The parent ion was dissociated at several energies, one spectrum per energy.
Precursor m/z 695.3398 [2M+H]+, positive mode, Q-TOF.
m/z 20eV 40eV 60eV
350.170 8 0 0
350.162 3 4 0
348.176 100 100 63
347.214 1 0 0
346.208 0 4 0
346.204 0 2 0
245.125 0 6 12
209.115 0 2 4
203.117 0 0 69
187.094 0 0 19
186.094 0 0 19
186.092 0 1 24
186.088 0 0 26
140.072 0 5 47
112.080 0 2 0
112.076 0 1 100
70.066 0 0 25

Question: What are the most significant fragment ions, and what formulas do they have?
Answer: 203.117 C12H15N2O+; 186.092 C12H12NO+; 140.072 C7H10NO2+; 112.076 C6H10NO+; 70.066 C4H8N+
Question: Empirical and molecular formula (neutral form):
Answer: C18H25N3O2S
Question: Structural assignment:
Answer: CC(=O)N1CCCC1C(=O)Nc1cccc(CN2CCSCC2)c1
